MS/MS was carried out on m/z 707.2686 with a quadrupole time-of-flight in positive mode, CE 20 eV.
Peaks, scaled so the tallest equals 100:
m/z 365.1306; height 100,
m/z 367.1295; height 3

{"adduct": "[2M+Na]+", "formula": "C19H22N2O2S"}
